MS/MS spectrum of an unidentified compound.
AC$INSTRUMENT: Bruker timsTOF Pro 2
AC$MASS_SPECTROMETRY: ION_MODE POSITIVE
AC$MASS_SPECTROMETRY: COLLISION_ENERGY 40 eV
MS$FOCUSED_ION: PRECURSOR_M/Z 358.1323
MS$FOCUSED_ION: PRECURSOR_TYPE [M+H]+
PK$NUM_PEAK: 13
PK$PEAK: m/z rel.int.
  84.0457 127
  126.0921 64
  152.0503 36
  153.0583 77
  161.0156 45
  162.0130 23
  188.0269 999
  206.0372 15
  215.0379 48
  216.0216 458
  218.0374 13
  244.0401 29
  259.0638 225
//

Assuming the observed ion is [M+H]+, M is 358.1323 - 1.0073 = 357.1250 Da.
Formula: C19H20ClN3O2, +1.7 ppm, RDBE 11 (one of 73 candidates at 10 ppm).
Sub-formulas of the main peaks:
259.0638 C14H12ClN2O+, loss of C5H9NO
216.0216 C12H7ClNO+, loss of C7H14N2O
215.0379 C12H8ClN2+, loss of C7H13NO2
188.0269 C11H7ClN+, loss of C8H14N2O2
153.0583 C11H7N+, loss of C8H14ClN2O2
126.0921 C7H12NO+, loss of C12H9ClN2O
84.0457 C4H6NO+, loss of C15H15ClN2O
Candidate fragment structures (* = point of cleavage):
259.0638 *CC(*)NC(=O)c1cncc(-c2ccc(Cl)cc2)c1
216.0216 *C(=O)c1cncc(-c2ccc(Cl)cc2)c1
188.0269 *c1cncc(-c2ccc(Cl)cc2)c1
153.0583 *c1ccc(-c2cncc(*)c2)cc1
Hence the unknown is CC(C)N1CCC(NC(=O)c2cncc(-c3ccc(Cl)cc3)c2)C1=O, corresponding to C19H20ClN3O2.
